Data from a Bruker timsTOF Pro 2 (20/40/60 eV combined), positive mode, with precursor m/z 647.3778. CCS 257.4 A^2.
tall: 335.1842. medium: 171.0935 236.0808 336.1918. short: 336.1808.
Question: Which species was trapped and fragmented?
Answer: [2M+Na]+
Question: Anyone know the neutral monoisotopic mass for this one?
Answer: 312.1950
Question: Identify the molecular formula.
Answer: C18H24N4O
Question: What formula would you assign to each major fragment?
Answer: 335.1842 C18H24N4NaO+, 236.0808 C14H10N3O+, 171.0935 C11H11N2+
Question: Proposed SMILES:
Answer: CN(CC1CCC1)C(=O)NC(c1ccccc1)c1nccn1C
Question: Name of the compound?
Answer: 3-(cyclobutylmethyl)-3-methyl-1-[(1-methyl-1H-imidazol-2-yl)(phenyl)methyl]urea
